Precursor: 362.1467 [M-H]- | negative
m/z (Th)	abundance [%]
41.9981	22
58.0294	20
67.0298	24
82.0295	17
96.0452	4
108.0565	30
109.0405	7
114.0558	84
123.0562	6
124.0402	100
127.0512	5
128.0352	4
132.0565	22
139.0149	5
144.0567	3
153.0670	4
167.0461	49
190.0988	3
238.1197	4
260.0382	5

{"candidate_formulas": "C16H21N5O5 (-0.8 ppm), C12H17F4N9 (-0.9 ppm), C11H24F3N5O3S (-3.4 ppm), C13H27F2NO6S (+3.5 ppm), C15H24F2N3O3P (+4.5 ppm); 34 CHNOPSFCl formulas within 5 ppm", "formula": "C16H21N5O5", "fragments": "167.0461 C7H7N2O3-, 124.0402 C6H6NO2-, 114.0558 C5H8NO2-", "diagnostic_ions": "41.9981 = cyanate", "rdbe": "9", "class": "Polypeptides", "groups": "carboxylic acid, amide, lactam, pyrrolidine, imidazole", "smiles": "O=C1CCC(C(=O)NC(Cc2cnc[nH]2)C(=O)N2CCCC2C(=O)O)N1", "name": "Pglu-his-pro", "instrument": "Orbitrap ID-X", "collision_energy": "NCE 60"}
